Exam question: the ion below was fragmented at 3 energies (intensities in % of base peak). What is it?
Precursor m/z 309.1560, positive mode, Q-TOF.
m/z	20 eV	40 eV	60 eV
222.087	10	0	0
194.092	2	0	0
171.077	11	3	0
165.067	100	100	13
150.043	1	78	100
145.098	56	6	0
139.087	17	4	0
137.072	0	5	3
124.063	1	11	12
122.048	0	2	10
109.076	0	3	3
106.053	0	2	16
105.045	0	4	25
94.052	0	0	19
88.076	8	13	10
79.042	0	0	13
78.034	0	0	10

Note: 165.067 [C8H9N2O2+] is the top peak at low CE, replaced by 150.043 [C7H6N2O2+] once the energy is high.
- In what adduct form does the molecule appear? [M+H]+
- Product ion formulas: 222.087 C10H12N3O3+, 171.077 C7H11N2O3+, 165.067 C8H9N2O2+, 150.043 C7H6N2O2+, 145.098 C6H13N2O2+, 139.087 C7H11N2O+, 124.063 C6H8N2O+, 122.048 C6H6N2O+
- Determine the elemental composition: C14H20N4O4
- SMILES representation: COc1ncc(C)cc1NC(=O)NCC(=O)N1CCOCC1
